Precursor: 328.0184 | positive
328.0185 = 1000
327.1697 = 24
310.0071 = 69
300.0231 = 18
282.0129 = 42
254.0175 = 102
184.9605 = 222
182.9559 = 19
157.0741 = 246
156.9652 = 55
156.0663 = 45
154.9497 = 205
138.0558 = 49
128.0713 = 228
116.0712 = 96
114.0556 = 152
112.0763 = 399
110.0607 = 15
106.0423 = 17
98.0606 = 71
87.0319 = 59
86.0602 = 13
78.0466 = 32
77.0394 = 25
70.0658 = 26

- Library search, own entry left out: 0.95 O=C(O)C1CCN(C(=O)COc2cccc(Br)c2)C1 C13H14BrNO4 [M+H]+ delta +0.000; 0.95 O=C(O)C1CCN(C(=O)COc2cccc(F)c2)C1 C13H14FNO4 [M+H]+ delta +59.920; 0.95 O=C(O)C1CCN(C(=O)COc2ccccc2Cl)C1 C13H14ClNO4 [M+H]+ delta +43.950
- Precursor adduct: [M+H]+
- Monoisotopic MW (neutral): 327.0106
- What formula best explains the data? C13H14BrNO4
- Main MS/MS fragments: 157.0741 C7H11NO3+, 128.0713 C6H10NO2+, 112.0763 C6H10NO+
- Tentative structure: O=C(O)C1CCN(C(=O)COc2ccc(Br)cc2)C1
- Which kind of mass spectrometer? Bruker timsTOF Pro 2
- Collision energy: 20/40/60 eV combined
- Collision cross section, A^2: 169.7
